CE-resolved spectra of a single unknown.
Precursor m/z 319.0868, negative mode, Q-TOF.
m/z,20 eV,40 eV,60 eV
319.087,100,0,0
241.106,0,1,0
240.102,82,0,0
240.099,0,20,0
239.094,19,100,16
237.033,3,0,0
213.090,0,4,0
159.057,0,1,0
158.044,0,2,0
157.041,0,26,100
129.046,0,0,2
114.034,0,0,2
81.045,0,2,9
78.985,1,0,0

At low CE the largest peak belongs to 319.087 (C14H15N4O3S-); by high CE, 157.041 (C9H5N2O-) is largest.
{"adduct": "[M-H]-", "fragments": "240.102 C13H12N4O-; 239.094 C13H11N4O-; 157.041 C9H5N2O-", "formula": "C14H16N4O3S", "smiles": "Cn1nccc1C(=O)Nc1cccc2c1CCN2S(C)(=O)=O"}
